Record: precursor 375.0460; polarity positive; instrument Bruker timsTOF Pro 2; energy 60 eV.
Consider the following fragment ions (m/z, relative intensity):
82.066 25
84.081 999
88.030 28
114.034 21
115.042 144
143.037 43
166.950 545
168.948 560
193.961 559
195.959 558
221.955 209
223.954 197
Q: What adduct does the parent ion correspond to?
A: [M+H]+
Q: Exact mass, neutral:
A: 374.0378
Q: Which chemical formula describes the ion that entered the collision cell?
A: C16H16BrN4O2+
Q: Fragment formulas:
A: 221.955 C9H5BrNO+, 193.961 C8H5BrN+, 84.081 C5H10N+
Q: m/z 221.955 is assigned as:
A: C9H5BrNO+
Q: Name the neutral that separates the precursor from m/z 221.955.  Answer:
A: C7H11N3O
Q: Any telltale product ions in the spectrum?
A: 84.081 = tetrahydropyridinium (piperidine type)
Q: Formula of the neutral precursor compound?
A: C16H15BrN4O2
Q: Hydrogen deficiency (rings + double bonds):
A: 11
Q: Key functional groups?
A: amide, benzene ring, indole, piperidine, aryl bromide
Q: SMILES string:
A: c1cccc2[nH]c(C(=O)N3CCCCC3c3ncon3)c(Br)c12
Q: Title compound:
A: 3-bromo-2-[2-(1,2,4-oxadiazol-3-yl)piperidine-1-carbonyl]-1H-indole
